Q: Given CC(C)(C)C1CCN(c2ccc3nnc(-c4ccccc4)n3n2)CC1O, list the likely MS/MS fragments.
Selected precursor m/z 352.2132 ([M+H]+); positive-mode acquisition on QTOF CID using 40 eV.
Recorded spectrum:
m/e: 352.2141 197.0827 194.1545 250.1091 224.0940 278.1408 334.2040 222.0816 140.1441 221.1657 100.0764
I: 100.0 26.6 16.2 8.3 7.8 7.5 3.0 2.6 2.5 2.2 2.0
ann: [C20H26N5O+] [C11H9N4+] - [C14H12N5+] [C12H10N5+] [C16H16N5+] [C20H24N5+] - [C9H18N+] - [C5H10NO+]
CCS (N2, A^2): 189.7
